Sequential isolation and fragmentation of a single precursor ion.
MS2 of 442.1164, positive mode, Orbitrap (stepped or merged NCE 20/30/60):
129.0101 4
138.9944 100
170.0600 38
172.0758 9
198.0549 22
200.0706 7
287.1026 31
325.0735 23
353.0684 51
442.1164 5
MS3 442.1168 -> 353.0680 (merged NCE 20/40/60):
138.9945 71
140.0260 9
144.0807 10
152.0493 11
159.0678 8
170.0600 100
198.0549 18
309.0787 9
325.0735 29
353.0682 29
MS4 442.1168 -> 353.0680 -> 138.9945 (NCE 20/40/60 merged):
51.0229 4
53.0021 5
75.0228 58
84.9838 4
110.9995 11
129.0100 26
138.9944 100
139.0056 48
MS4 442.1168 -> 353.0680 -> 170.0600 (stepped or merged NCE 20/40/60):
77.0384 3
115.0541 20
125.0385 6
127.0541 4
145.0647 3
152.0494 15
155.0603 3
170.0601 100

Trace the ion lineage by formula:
C22H21ClN3O5+ -(C3H7NO2)-> C19H14ClN2O3+ -(C12H10N2O2)-> C7H4ClO+
C22H21ClN3O5+ -(C3H7NO2)-> C19H14ClN2O3+ -(C8H6ClNO2)-> C11H8NO+
Q: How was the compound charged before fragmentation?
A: [M+H]+
Q: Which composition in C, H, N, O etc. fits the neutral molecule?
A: C22H20ClN3O5
Q: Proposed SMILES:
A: CC(NC(=O)C(Cc1cc(=O)[nH]c2ccccc12)NC(=O)c1ccc(Cl)cc1)C(=O)O
